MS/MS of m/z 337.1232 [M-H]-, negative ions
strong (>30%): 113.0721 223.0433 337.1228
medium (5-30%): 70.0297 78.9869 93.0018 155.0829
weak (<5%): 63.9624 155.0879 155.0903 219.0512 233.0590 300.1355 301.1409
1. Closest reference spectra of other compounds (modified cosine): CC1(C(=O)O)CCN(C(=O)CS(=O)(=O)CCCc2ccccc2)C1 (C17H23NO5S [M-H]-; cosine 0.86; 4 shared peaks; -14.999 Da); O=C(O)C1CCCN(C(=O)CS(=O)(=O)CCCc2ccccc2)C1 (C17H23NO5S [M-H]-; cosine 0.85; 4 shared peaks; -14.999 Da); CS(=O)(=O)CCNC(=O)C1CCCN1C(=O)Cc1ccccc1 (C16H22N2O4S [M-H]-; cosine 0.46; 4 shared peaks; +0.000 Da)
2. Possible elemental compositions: C16H22N2O4S (+1.3 ppm), C14H21F3N2O2S (+8.6 ppm), C13H23ClF4O3 (+9.7 ppm); 65 CHNOPSFCl formulas within 10 ppm
3. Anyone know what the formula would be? C16H22N2O4S
4. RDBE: 7
5. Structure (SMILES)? NC(=O)C1CCN(C(=O)CS(=O)(=O)CCCc2ccccc2)C1
6. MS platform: Bruker timsTOF Pro 2
7. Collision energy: 20/40/60 eV combined
8. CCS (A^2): 183.6
